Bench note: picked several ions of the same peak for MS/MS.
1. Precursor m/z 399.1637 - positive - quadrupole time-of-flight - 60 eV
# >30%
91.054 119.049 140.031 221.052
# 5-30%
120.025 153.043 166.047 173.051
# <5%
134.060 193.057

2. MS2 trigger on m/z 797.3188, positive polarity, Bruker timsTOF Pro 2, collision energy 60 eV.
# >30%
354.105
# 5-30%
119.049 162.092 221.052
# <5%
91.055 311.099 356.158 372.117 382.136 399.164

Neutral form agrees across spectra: 398.1564 from 399.1637 as [M+H]+; 398.1558 from 797.3188 as [2M+H]+.
Formula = C21H20F2N4O2
Fragments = from the [M+H]+ precursor, 221.052 C11H7F2N2O+; 173.051 C10H6FN2+; 153.043 C10H5N2+; 119.049 C8H7O+; 91.054 C7H7+
Name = 1-(2,6-difluorophenyl)-N-{[3-(ethylcarbamoyl)phenyl]methyl}-4-methyl-1H-pyrazole-3-carboxamide
Smiles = CCNC(=O)c1cccc(CNC(=O)c2nn(-c3c(F)cccc3F)cc2C)c1
